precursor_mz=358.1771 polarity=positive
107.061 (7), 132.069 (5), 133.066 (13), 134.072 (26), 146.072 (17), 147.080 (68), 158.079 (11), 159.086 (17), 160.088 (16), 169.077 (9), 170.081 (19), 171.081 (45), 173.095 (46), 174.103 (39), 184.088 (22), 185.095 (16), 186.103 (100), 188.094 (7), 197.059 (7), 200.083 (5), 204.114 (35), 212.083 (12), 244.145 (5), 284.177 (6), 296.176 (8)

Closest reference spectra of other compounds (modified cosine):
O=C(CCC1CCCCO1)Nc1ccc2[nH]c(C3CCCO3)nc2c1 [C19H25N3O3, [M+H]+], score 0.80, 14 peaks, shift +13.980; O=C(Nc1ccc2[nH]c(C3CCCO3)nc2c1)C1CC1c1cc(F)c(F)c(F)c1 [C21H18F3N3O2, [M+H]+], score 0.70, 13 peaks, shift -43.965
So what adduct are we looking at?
[M+H]+
Computed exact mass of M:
357.1689
What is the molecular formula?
C19H23N3O4
Molecular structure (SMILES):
C1(c2nc3cc(NC(=O)C(C(=O)O)C4CCCC4)ccc3[nH]2)CCCO1
Instrument:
Bruker timsTOF Pro 2
Collision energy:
60 eV
Collision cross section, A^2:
195.8
